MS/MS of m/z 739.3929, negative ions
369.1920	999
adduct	[2M-H]-
neutral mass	370.2005
formula	C20H26N4O3
fragments	369.1920 C20H25N4O3-
instrument	Bruker timsTOF Pro 2
collision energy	20/40/60 eV combined
ccs	253.1
